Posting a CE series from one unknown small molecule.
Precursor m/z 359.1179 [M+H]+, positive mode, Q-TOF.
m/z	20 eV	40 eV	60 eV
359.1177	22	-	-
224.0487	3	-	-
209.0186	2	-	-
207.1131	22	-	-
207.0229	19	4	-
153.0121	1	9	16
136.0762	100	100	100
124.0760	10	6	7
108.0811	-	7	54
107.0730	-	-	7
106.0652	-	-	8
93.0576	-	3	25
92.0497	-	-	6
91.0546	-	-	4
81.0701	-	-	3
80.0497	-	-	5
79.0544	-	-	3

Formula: C17H18N4O3S
Smiles: Cc1cc(C)c(CNC(=O)CCn2cnc3sccc3c2=O)c(=O)[nH]1
